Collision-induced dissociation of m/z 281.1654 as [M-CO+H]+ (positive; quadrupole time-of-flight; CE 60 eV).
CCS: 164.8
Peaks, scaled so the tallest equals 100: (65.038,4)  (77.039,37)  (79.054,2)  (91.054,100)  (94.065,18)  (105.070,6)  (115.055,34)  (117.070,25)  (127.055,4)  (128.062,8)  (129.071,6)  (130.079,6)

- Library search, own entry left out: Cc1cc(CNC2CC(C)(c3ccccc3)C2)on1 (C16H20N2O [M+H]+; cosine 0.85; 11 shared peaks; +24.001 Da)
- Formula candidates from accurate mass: C12H20N8S (-0.4 ppm), C19H20N2O2 (+1.8 ppm), C16H21FN2O3 (-1.9 ppm), C11H25ClN6S (-6.3 ppm), C17H19F3N2 (+9.8 ppm); 27 CHNOPSFCl formulas within 10 ppm
- Formula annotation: C19H20N2O2
- Which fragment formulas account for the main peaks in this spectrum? 115.055 C9H7+, 91.054 C7H7+, 77.039 C6H5+
- Do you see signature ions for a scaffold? 91.054 = benzyl/tropylium; 77.039 = phenyl
- Structure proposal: O=C(Nc1ccccc1)C(=O)N1CCCCC1c1ccccc1
